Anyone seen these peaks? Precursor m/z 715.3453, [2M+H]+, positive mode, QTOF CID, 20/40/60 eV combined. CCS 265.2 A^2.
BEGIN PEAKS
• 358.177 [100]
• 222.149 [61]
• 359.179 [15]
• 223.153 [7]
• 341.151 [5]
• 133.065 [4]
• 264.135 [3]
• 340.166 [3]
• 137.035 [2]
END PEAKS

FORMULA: C19H23N3O4
FRAGMENTS: 358.177 C19H24N3O4+; 264.135 C13H18N3O3+; 222.149 C13H20NO2+; 133.065 C9H9O+
SMILES: CC1(C)CN(C(=O)c2cc(C(N)=O)c[nH]2)CC(COc2ccccc2)O1
